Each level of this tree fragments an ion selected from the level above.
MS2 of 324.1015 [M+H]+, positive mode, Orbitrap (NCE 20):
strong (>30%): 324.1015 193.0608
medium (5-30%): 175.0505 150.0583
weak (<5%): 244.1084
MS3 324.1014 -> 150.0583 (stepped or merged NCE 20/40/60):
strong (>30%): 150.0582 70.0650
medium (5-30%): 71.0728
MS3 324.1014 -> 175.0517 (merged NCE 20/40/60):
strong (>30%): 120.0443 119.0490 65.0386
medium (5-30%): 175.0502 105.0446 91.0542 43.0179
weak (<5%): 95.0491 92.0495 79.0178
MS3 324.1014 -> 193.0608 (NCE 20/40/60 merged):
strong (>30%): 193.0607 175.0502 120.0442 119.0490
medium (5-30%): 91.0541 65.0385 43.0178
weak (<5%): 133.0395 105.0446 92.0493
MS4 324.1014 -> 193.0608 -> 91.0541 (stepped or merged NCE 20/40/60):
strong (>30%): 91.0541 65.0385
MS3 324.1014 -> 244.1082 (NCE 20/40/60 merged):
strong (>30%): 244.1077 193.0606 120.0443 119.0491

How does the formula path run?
C14H18N3O4S+ -(C9H6N2O2)-> C5H12NO2S+
C14H18N3O4S+ -(CH4O2S)-> C13H14N3O2+
1. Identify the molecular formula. C14H17N3O4S
2. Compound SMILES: Cc1ccc(-c2cc(C(=O)N3CCC(S(C)(=O)=O)C3)n[nH]2)o1
